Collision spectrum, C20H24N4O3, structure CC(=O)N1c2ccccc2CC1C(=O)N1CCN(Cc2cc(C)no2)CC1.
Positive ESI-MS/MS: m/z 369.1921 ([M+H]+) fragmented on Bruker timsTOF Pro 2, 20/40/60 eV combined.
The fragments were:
91.055 / 44 <C7H7+>, 118.066 / 999 <C8H8N+>, 160.076 / 265 <C10H10NO+>, 182.129 / 50 <C9H16N3O+>, 188.071 / 202 <C11H10NO2+>, 369.193 / 47 <C20H25N4O3+>
CCS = 186.8
